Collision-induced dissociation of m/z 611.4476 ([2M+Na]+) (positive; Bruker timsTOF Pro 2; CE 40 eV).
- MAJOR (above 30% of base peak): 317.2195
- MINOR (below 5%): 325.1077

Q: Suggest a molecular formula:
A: C17H30N2O2
Q: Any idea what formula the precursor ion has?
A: C34H60N4NaO4+
Q: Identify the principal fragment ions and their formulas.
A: 317.2195 C17H30N2NaO2+
Q: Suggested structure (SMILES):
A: C1CC2(CCN(CC(=O)NCCC3CCCCC3)C2)CO1
